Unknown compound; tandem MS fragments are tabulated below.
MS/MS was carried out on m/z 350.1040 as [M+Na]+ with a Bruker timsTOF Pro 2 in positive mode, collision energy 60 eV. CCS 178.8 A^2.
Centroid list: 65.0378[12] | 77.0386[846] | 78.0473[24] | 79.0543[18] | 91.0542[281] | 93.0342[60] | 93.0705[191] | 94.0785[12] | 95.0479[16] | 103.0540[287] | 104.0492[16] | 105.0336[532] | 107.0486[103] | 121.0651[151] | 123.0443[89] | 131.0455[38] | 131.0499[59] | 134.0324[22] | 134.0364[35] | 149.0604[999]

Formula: C15H21NO5S
Rdbe: 6
Smiles: CCN(CC)C(=O)CS(=O)(=O)Cc1cccc2c1OCCO2
